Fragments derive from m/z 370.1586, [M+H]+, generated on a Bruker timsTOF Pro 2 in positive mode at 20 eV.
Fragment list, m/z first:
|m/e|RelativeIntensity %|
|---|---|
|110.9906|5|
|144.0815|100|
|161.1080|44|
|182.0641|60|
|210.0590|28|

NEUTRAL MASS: 369.1511
PRECURSOR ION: C20H24N3O2S+
FRAGMENTS: 182.0641 C9H12NOS+; 161.1080 C10H13N2+; 144.0815 C10H10N+
FORMULA: C20H23N3O2S
RDBE: 11
GROUPS: amide, benzene ring, indole, thiophene
SMILES: O=C(NC(C(=O)NCCc1c[nH]c2ccccc12)C(C)C)c1cccs1
